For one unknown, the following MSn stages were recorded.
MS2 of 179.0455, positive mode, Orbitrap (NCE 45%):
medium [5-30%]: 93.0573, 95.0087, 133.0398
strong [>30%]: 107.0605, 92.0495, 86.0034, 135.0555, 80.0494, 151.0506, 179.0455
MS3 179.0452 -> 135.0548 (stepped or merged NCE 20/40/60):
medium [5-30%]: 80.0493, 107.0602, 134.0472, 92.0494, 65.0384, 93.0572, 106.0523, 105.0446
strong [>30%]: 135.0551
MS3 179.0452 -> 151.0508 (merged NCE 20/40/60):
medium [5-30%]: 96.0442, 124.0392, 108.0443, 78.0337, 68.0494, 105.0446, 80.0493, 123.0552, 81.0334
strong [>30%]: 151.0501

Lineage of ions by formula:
C8H7N2O3+ -(CO2)-> C7H7N2O+
C8H7N2O3+ -(CO)-> C7H7N2O2+
Note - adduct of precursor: [M+H]+. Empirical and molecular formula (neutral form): C8H6N2O3. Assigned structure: O=C(O)c1ccc2[nH]c(=O)[nH]c2c1.
